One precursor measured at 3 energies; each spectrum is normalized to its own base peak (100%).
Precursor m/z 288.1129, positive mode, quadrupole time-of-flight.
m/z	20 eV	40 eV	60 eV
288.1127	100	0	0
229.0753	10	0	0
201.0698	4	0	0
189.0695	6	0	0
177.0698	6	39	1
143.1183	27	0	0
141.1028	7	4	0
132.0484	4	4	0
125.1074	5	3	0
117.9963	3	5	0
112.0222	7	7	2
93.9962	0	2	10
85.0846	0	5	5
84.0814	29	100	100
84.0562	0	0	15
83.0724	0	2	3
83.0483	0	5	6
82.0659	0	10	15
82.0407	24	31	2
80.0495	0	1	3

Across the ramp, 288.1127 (C10H18N5O3S+) is the base peak at the low end and 84.0814 (C5H10N+) at the high end.
ADDUCT	[M+H]+
FRAGMENTS	229.0753 C8H13N4O2S+; 177.0698 C6H13N2O2S+; 143.1183 C7H15N2O+; 84.0814 C5H10N+; 84.0562 C3H6N3+; 82.0659 C5H8N+; 82.0407 C3H4N3+
FORMULA	C10H17N5O3S
SMILES	CNC(=O)C1CCCCN1S(=O)(=O)c1cnnn1C
NAME	N-methyl-1-[(1-methyl-1H-1,2,3-triazol-5-yl)sulfonyl]piperidine-2-carboxamide
